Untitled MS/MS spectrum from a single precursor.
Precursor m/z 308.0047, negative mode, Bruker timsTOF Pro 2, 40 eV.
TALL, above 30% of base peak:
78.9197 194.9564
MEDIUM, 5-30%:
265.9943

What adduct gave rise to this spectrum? [M-H]-. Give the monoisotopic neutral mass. 309.0113. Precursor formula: C12H11BrN3O2-. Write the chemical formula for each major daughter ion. 265.9943 C10H9BrN3O-, 194.9564 C7H4BrN2-, 78.9197 Br-. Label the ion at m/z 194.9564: C7H4BrN2-. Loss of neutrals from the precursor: C2H2O (ketene) to 265.9943. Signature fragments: 78.9197 = bromide. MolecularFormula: C12H12BrN3O2. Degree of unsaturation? 8. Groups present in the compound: amide, nitrile, benzene ring, aryl bromide. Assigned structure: CC(=O)NC(C)C(=O)Nc1ccc(Br)c(C#N)c1.
